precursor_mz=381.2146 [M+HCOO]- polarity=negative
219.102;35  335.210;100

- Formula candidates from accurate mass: C17H28N4O3 (+0.8 ppm), C15H30F2N4S (+1.4 ppm), C12H29ClN8O (+3.3 ppm), C15H27F3N4O (+8.0 ppm), C17H33FO3S (+8.8 ppm); 18 CHNOPSFCl formulas within 10 ppm
- Molecular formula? C17H28N4O3
- Elemental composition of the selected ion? C18H29N4O5-
- how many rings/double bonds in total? 6
- Write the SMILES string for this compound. COCCN1CCCN(C(=O)NCC2CCC(C#N)CC2)CC1=O
- Which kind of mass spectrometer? Bruker timsTOF Pro 2
- Energy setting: stepped 20/40/60 eV
- CCS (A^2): 195.8
